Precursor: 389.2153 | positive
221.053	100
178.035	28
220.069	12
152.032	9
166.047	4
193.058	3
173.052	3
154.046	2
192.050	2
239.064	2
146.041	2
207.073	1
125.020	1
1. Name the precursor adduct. [M+H]+
2. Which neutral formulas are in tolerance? C21H26F2N4O (+1.4 ppm), C15H28N6O6 (+2.6 ppm), C19H36Cl2F2O (-8.0 ppm); 68 CHNOPSFCl formulas within 10 ppm
3. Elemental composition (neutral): C21H26F2N4O
4. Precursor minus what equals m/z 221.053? C10H20N2
5. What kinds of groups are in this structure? amide, tertiary amine, benzene ring, pyrazole, aryl fluoride
6. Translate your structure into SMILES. Cc1cc(C(=O)N2CCCN(C3CCCC3)CC2)nn1-c1ccc(F)cc1F
7. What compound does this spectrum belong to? 1-cyclopentyl-4-[1-(2,4-difluorophenyl)-5-methyl-1H-pyrazole-3-carbonyl]-1,4-diazepane
8. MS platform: Bruker timsTOF Pro 2
9. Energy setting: 60 eV
10. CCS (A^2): 185.1
